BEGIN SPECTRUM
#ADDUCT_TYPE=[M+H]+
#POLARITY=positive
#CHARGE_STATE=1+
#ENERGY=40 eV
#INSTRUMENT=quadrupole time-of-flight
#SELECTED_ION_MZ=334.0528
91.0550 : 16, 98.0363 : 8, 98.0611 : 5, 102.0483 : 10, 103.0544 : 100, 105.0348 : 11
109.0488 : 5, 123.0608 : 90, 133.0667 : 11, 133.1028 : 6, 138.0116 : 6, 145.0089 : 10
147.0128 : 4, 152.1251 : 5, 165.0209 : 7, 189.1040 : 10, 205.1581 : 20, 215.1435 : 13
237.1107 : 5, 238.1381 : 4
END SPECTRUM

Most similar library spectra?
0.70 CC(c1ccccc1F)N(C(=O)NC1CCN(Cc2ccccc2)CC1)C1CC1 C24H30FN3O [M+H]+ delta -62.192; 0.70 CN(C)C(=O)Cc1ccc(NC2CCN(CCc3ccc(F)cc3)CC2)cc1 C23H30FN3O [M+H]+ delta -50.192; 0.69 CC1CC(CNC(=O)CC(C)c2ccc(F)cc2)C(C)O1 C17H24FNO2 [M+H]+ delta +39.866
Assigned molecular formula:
C14H11F4NO2S
Interpreted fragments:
123.0608 C8H8F+, 103.0544 C8H7+
Structure, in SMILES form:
Fc1c(S(=O)(=O)NCCc2ccccc2F)ccc(F)c1F
What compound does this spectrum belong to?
2,3,4-trifluoro-N-[2-(2-fluorophenyl)ethyl]benzene-1-sulfonamide
